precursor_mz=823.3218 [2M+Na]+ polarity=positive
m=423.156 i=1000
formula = C22H20N6O2
precursor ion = C44H40N12NaO4+
instrument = Bruker timsTOF Pro 2
collision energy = 20/40/60 eV combined
ccs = 287.4
